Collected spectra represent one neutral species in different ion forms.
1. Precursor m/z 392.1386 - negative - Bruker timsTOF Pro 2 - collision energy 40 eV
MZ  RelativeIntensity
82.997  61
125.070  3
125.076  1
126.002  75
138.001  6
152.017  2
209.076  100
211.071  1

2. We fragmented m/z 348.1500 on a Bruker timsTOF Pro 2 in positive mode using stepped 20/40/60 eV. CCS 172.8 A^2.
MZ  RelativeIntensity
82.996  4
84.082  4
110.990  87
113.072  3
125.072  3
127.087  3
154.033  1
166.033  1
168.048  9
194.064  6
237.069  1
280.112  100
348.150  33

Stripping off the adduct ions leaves 347.1404 from 392.1386 as [M+HCOO]-; 347.1427 from 348.1500 as [M+H]+.
formula	C16H21N5O2S
fragments	from the [M+H]+ precursor, 280.112 C13H18N3O2S+, 194.064 C10H12NOS+, 168.048 C8H10NOS+, 110.990 C5H3OS+, 84.082 C5H10N+
smiles	O=C(NCCn1ccnc1)N1CCCN(C(=O)c2ccsc2)CC1
name	N-[2-(1H-imidazol-1-yl)ethyl]-4-(thiophene-3-carbonyl)-1,4-diazepane-1-carboxamide
